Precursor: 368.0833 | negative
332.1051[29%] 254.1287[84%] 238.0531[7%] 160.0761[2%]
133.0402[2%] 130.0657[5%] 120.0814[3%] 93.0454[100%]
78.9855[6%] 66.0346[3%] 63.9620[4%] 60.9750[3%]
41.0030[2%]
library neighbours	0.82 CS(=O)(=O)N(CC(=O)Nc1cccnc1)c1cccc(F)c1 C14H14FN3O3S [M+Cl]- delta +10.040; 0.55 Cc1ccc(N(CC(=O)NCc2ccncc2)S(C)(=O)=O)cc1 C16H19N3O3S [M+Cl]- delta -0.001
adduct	[M+Cl]-
neutral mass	333.1147
candidate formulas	C10H20N7O2PS (+0.7 ppm), C16H19N3O3S (-2.4 ppm), C13H21Cl2N5O (+4.8 ppm); 35 CHNOPSFCl formulas within 5 ppm
formula	C16H19N3O3S
fragments	332.1051 C16H18N3O3S-, 254.1287 C15H16N3O-, 93.0454 C5H5N2-
smiles	c1cc(C)c(N(CC(=O)Nc2cccnc2)S(C)(=O)=O)cc1C
instrument	Orbitrap ID-X, MSn scans merged into one pseudo-MS2
collision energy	stepped or merged NCE 15/20/40/60
